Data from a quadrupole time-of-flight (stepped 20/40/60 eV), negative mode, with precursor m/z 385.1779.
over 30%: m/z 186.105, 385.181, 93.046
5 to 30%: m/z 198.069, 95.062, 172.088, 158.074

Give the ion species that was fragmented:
[M-H]-
Formula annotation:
C22H22N6O
Please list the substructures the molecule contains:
amide, benzene ring, pyridine, imidazole, pyrazole
Proposed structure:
CCc1c(C(=O)Nc2cccc(-c3nccn3CC)c2)cnn1-c1ccccn1
